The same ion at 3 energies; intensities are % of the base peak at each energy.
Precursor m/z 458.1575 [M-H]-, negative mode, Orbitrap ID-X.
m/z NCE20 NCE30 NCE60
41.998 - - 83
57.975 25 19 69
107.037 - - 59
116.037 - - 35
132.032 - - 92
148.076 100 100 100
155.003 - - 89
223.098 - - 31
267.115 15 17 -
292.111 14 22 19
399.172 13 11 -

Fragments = 155.003 C6H5NO2S-, 57.975 CNS-, 41.998 CNO-
Formula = C23H29N3O3S2
Smiles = CN(C1CCCCC1)S(=O)(=O)c1ccc(NC(=S)NC(=O)CCc2ccccc2)cc1
